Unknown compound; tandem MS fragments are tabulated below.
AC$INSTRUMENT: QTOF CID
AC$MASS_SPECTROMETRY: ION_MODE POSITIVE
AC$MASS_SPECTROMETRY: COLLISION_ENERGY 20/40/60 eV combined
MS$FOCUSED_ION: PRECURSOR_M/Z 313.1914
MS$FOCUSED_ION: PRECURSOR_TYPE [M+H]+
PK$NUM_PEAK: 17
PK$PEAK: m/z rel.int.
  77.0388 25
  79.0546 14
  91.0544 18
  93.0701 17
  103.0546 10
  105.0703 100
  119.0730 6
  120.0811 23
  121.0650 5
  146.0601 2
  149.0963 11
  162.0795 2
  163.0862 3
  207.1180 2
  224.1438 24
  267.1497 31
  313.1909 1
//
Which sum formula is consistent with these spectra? C19H24N2O2. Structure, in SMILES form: CCOCc1ccc(CNC(=O)NCc2ccc(C)cc2)cc1.
